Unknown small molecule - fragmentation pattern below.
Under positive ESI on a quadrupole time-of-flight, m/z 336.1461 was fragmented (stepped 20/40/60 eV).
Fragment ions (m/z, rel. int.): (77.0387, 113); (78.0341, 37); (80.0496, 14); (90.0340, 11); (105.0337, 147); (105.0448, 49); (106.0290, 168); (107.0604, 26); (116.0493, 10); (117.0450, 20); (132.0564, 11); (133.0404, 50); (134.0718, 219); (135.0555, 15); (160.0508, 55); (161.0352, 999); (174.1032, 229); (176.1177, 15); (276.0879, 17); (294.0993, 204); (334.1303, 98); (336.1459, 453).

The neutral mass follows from [M+H]+ as 336.1461 - 1.0073 = 335.1388 Da.
The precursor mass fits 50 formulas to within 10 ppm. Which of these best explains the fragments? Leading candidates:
C10H19ClFN9O +0.9 ppm, 87%
C15H18FN5O3 -1.6 ppm, 88%
C18H17N5O2 +1.8 ppm, 97%
Result: C18H17N5O2 explains the most MS/MS signal at +1.8 ppm, RDBE 13.
Main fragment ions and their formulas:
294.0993 C15H12N5O2+, loss of propene (C3H6)
174.1032 C10H12N3+, loss of C8H6N2O2
161.0352 C8H5N2O2+, loss of C10H13N3
134.0718 C7H8N3+, loss of C11H10N2O2
77.0387 C6H5+, loss of C12H13N5O2; phenyl
Our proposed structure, c1(C(=O)Nc2ccc3cnn(C(C)C)c3c2)cc(-c2ccco2)[nH]n1, matches the formula C18H17N5O2.
